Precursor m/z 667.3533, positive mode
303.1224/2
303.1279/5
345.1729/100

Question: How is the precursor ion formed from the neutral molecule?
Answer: [2M+Na]+
Question: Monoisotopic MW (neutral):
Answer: 322.1827
Question: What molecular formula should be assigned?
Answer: C16H26N4OS
Question: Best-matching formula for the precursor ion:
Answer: C32H52N8NaO2S2+
Question: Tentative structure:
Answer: CCCNC(=O)C1CCCN(c2ccc(SC(C)C)nn2)C1
Question: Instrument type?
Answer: Bruker timsTOF Pro 2
Question: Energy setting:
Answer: 60 eV
Question: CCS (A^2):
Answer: 247.1
